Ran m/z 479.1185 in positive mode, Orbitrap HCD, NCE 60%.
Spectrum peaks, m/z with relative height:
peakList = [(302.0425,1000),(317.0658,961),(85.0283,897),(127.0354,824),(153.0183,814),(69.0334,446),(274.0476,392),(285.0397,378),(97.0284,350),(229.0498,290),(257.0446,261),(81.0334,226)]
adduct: [M+H]+
formula: C22H22O12
fragments: 317.0658 C16H13O7+, 302.0425 C15H10O7+, 285.0397 C15H9O6+, 274.0476 C14H10O6+, 153.0183 C7H5O4+, 97.0284 C5H5O2+, 85.0283 C4H5O2+, 69.0334 C4H5O+
diagnostic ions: 153.0183 = flavonoid A-ring RDA ion (1,3A+)
class: Phenylpropanoids and polyketides > Flavonoids > Flavonoid glycosides
np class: Shikimates and Phenylpropanoids; Flavonoids; Flavonols
smiles: COc1cc(-c2oc3cc(O)cc(O)c3c(=O)c2OC2OC(CO)C(O)C(O)C2O)ccc1O
name: isorhamnetin-3-O-glucoside
